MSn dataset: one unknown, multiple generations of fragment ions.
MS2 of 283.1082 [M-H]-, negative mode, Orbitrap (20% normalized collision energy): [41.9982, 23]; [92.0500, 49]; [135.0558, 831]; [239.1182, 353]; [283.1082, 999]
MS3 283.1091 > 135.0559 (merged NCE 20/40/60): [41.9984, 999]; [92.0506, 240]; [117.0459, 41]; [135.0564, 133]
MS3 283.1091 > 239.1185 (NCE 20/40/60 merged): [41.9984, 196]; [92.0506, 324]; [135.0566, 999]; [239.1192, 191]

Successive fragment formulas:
C16H15N2O3- -(C9H8O2)-> C7H7N2O-
C16H15N2O3- -(CO2)-> C15H15N2O-
FORMULA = C16H16N2O3
SMILES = Cc1cccc(C(=O)NCCc2ccc(C(=O)O)cc2)n1
